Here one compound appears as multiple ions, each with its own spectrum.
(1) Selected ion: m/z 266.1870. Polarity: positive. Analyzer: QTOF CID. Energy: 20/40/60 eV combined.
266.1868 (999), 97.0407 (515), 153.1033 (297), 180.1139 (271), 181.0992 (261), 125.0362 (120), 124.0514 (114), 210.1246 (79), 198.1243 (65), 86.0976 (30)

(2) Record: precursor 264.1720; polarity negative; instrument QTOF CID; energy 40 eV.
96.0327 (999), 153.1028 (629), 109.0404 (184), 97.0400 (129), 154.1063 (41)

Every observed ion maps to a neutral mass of 265.1797 from 266.1870 as [M+H]+, 265.1793 from 264.1720 as [M-H]-.
Composition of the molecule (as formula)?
C14H23N3O2
Can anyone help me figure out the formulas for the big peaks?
from the [M+H]+ precursor, 180.1139 C9H14N3O+; 153.1033 C8H13N2O+; 125.0362 C5H5N2O2+; 124.0514 C5H6N3O+; 97.0407 C4H5N2O+
Structure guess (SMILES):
CC(C)Cn1[nH]c(CC(=O)NC2CCCC2)cc1=O
